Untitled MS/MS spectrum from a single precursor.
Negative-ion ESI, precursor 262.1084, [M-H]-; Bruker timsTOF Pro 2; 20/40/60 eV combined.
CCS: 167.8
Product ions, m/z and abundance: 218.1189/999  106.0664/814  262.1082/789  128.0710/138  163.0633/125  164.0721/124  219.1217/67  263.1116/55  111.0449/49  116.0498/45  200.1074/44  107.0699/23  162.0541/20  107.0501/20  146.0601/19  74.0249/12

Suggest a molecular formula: C14H17NO4
Resolved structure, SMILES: Cc1ccc(C(=O)O)cc1NC(=O)COCC1CC1
Name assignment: 3-[2-(cyclopropylmethoxy)acetamido]-4-methylbenzoic acid
